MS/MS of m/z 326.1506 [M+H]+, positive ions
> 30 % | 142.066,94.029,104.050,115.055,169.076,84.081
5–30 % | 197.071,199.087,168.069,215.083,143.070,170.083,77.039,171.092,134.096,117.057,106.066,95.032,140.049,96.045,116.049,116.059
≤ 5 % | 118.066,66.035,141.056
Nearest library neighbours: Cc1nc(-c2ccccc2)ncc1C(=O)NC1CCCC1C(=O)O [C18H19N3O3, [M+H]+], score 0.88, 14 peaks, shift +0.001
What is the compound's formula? C18H19N3O3
Major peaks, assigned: 199.087 C12H11N2O+, 197.071 C12H9N2O+, 169.076 C11H9N2+, 94.029 C5H4NO+, 84.081 C5H10N+
What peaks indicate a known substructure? 84.081 = tetrahydropyridinium (piperidine type); 77.039 = phenyl
Structural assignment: Cc1nc(-c2ccccc2)ncc1C(=O)N1CCCCC1C(=O)O
MS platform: Bruker timsTOF Pro 2
Which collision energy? 60 eV
Collision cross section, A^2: 179.9
